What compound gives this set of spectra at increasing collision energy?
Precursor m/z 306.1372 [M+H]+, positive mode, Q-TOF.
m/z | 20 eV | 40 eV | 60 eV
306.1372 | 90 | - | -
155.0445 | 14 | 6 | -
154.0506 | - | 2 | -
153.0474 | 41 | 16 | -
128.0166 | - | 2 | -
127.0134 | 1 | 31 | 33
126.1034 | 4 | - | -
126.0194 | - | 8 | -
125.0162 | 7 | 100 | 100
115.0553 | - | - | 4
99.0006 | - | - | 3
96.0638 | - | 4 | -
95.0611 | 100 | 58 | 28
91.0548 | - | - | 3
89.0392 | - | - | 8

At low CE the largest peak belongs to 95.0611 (C5H7N2+); by high CE, 125.0162 (C7H6Cl+) is largest.
- Formula: C16H20ClN3O
- Proposed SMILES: CN(Cc1nccn1C)C(=O)C(C)(C)c1ccccc1Cl
